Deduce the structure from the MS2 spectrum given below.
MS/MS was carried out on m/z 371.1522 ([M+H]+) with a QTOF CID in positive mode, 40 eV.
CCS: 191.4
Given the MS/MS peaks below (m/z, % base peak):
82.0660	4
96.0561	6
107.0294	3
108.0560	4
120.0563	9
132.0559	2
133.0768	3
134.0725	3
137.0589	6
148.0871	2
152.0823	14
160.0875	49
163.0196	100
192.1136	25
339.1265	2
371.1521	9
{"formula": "C19H19FN4O3", "groups": "amide; methoxy; aniline nitrogen; benzene ring; pyrrolidine; furan; pyrimidine", "smiles": "COC1CC(CNC(=O)c2coc3cc(F)ccc23)N(c2ccncn2)C1"}
